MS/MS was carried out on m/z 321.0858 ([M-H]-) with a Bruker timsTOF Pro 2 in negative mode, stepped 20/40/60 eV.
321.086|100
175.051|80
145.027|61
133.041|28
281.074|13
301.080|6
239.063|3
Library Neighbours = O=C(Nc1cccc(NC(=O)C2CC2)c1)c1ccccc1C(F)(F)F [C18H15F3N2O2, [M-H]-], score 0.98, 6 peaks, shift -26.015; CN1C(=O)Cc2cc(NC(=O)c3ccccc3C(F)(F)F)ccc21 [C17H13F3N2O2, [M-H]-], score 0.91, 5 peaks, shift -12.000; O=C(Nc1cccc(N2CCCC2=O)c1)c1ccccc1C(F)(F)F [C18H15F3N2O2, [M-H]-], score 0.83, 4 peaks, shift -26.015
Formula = C16H13F3N2O2
Precursor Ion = C16H12F3N2O2-
Fragments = 175.051 C9H7N2O2-; 145.027 C7H4F3-; 133.041 C7H5N2O-
Groups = amide; benzene ring; trifluoromethyl
Smiles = CC(=O)Nc1cccc(NC(=O)c2ccccc2C(F)(F)F)c1
